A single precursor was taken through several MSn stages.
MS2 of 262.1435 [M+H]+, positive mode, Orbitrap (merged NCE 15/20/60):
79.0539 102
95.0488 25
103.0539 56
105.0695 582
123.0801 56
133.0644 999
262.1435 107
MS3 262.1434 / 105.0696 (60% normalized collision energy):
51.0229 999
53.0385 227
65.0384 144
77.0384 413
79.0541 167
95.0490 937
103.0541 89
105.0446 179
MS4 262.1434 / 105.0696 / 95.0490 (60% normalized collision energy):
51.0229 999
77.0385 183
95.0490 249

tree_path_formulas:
C15H20NO3+, minus C7H11NO3 gives C8H9+
Elemental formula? C15H19NO3. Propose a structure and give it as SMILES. Cc1cccc(C(=O)N2CCCCC2C(=O)O)c1C. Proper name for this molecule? 1-(2,3-DIMETHYLBENZOYL)PIPERIDINE-2-CARBOXYLIC ACID.
